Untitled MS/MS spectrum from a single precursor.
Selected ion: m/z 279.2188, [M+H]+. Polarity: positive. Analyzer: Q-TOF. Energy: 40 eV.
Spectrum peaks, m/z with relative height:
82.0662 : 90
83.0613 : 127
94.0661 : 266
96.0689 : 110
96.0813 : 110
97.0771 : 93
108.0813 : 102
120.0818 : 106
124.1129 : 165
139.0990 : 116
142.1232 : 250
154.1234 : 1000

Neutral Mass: 278.2107
Precursor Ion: C15H27N4O+
Fragments: 154.1234 C9H16NO+, 142.1232 C8H16NO+, 139.0990 C6H11N4+, 124.1129 C8H14N+, 94.0661 C6H8N+
Formula: C15H26N4O
Rdbe: 5
Groups: tertiary amine; morpholine
Smiles: c1(CN2CC(C)OC(C3CC3)C2)cn(C(C)(C)C)nn1
Name: 4-[(1-tert-butyl-1H-1,2,3-triazol-4-yl)methyl]-2-cyclopropyl-6-methylmorpholine
